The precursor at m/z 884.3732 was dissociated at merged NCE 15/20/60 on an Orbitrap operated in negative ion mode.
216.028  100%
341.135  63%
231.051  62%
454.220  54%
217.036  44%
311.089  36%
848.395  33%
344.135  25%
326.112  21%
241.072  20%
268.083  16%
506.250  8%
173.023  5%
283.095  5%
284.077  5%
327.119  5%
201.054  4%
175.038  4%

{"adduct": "[M+Cl]-", "formula": "C42H51N13O7", "smiles": "CCn1nc(C)cc1C(=O)Nc1nc2cc(C(N)=O)cc(OC)c2n1CC=CCn1c(NC(=O)c2cc(C)nn2CC)nc2cc(C(N)=O)cc(OCCCN3CCOCC3)c21", "name": "diABZI STING agonist-1"}
